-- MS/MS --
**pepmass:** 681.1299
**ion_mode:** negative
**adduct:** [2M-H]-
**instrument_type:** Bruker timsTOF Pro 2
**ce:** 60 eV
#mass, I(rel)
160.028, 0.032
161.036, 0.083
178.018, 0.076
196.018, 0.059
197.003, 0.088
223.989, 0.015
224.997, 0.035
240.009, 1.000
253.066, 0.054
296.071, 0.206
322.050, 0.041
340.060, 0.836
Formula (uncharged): C13H15N3O6S. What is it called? 4-(2,4-dioxo-1,2,3,4-tetrahydroquinazoline-6-sulfonamido)-3-methylbutanoic acid. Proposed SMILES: CC(CNS(=O)(=O)c1ccc2[nH]c(=O)[nH]c(=O)c2c1)CC(=O)O.
